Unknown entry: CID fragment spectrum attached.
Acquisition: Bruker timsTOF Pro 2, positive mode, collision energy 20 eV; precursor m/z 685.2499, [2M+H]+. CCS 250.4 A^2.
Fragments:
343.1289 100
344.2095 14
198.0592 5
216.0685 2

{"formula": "C18H18N2O5", "groups": "carboxylic acid; amide; benzene ring; pyridine; morpholine", "smiles": "O(c1ccc(C(=O)N2CCOCC2CC(=O)O)cc1)c1cccnc1"}
